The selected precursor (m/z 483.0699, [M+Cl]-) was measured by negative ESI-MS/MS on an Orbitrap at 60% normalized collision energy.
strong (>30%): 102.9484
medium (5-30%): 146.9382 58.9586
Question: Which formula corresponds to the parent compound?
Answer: C21H20O11
Question: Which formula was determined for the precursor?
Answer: C21H20ClO11-
Question: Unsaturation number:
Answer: 12
